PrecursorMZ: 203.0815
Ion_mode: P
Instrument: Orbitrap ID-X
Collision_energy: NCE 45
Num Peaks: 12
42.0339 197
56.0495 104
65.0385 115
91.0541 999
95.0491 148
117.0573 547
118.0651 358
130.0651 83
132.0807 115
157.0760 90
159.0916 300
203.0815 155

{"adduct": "[M+H]+", "formula": "C11H10N2O2", "name": "4-(3-methyl-1H-pyrazol-1-yl)benzoic acid", "smiles": "Cc1ccn(-c2ccc(C(=O)O)cc2)n1"}
